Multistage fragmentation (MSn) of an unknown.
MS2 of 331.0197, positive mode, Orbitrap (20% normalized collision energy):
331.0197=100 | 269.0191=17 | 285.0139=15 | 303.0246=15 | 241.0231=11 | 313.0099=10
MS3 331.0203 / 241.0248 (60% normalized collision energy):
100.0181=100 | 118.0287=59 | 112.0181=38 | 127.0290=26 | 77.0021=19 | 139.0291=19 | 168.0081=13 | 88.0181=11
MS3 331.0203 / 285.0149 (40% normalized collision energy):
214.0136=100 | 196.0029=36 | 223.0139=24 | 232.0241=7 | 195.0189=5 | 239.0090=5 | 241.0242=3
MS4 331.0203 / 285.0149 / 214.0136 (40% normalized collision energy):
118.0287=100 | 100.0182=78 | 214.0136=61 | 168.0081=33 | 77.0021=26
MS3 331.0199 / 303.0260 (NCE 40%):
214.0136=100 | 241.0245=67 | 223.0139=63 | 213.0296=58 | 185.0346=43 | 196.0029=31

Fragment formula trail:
C14H7N2O8+, minus C2H2O4 gives C12H5N2O4+
C14H7N2O8+, minus CH2O2 gives C13H5N2O6+, minus C2HNO2 gives C11H4NO4+
C14H7N2O8+, minus CO gives C13H7N2O7+
1. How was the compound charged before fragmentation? [M+H]+
2. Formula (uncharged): C14H6N2O8
3. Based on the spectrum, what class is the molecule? Quinolines and derivatives / Pyrroloquinolines
4. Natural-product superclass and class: Alkaloids; Nicotinic acid alkaloids
5. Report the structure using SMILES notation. C(=O)(O)c1cc2c([nH]1)-c1c(C(=O)O)cc(C(=O)O)nc1C(=O)C2=O
6. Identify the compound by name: pyrroloquinoline quinone
7. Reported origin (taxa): Theonella swinhoei
